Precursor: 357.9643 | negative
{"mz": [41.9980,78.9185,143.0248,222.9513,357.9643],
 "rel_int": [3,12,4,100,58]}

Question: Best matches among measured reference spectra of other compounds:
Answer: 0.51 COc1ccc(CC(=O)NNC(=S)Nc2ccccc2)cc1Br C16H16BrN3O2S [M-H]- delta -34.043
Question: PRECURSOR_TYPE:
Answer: [M-H]-
Question: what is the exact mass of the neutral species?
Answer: 358.9728
Question: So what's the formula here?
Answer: C15H10BrN3OS
Question: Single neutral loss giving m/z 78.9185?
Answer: C15H9N3OS
Question: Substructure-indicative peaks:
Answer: 78.9185 = bromide; 41.9980 = cyanate
Question: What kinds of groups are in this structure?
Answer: amide, benzene ring, aryl bromide
Question: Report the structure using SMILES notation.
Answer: O=C(Nc1nc(-c2ccccc2)ns1)c1cccc(Br)c1
Question: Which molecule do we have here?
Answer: 3-bromo-N-(3-phenyl-1,2,4-thiadiazol-5-yl)benzamide
Question: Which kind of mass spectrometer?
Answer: Orbitrap ID-X
Question: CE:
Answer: NCE 20/45/60 merged
